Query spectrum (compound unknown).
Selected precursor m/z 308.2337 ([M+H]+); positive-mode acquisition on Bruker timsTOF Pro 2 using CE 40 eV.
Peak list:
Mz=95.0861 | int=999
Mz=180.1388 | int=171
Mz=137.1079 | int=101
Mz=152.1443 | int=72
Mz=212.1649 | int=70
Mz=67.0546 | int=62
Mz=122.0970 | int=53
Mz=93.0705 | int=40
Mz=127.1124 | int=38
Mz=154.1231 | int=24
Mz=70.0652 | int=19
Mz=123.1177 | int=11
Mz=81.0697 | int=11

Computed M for [M+H]+: 308.2337 - 1.0073 = 307.2264
Considering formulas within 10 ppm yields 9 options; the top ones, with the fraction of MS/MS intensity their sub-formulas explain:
C10H29N9S -0.8 ppm, 70%
C17H29N3O2 +1.5 ppm, 100%
C14H30FN3O3 -2.3 ppm, 3%
C10H26FN9O +6.5 ppm, 88%
C15H28F3N3 +9.4 ppm, 70%
Looks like C17H29N3O2 is the answer: fragments fit, +1.5 ppm, RDBE 5.
Fragment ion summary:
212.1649 C12H22NO2+, loss of C5H8N2
180.1388 C11H18NO+, loss of C6H12N2O
152.1443 C10H18N+, loss of C7H12N2O2
137.1079 C8H13N2+, loss of C9H17NO2
95.0861 C7H11+, loss of C10H19N3O2
Q: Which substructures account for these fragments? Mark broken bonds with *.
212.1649 *CC(C)NC(=O)C1(CCOC)CCCC1
180.1388 *CCC1(C(=O)NC(C)C*)CCCC1
137.1079 *C(C)Cn1nc(C)cc1C
95.0861 *CCC1(*)CCCC1
Answer: C17H29N3O2, COCCC1(C(=O)NC(C)Cn2nc(C)cc2C)CCCC1
Stereo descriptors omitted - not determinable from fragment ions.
